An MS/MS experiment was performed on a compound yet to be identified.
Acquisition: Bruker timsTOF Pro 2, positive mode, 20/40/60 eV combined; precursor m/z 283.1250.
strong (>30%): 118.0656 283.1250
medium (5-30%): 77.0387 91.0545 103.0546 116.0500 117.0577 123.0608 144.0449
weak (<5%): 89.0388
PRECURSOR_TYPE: [M+H]+
Molecular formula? C17H15FN2O
Annotated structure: c1(CCNC(=O)c2cc3ccccn3c2)ccc(F)cc1
